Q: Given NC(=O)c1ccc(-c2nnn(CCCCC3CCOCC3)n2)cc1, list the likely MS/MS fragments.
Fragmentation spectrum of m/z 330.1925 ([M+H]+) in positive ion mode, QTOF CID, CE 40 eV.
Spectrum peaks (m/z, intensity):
Strong (over 30%): 147.057 89.039 [C7H5+]
Medium (5 to 30%): 190.073 [C8H8N5O+] 162.067 [C8H8N3O+] 145.040 134.060 121.052 [C5H5N4+] 119.061 117.034 116.050 106.066 95.086 [C7H11+] 91.055 81.070 [C6H9+] 79.055 [C6H7+] 77.039 [C6H5+]
Weak (up to 5%): 159.056 93.071 [C7H9+]
Ion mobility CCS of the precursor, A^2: 171.7
